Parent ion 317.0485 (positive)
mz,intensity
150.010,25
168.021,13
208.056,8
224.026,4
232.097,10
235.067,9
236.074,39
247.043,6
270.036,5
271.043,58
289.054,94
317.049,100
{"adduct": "[M+H]+", "formula": "C16H10ClFN2O2", "fragments": "289.054 C15H11ClFN2O+, 271.043 C15H9ClFN2+, 270.036 C15H8ClFN2+, 236.074 C15H9FN2+, 235.067 C15H8FN2+", "groups": "carboxylic acid; aniline nitrogen; benzene ring; pyridine; aryl fluoride; aryl chloride", "smiles": "O=C(O)c1cc(Nc2ccc(F)cc2)c2cccc(Cl)c2n1", "instrument": "Orbitrap ID-X, MSn scans merged into one pseudo-MS2", "collision_energy": "merged NCE 20/30/40/60"}
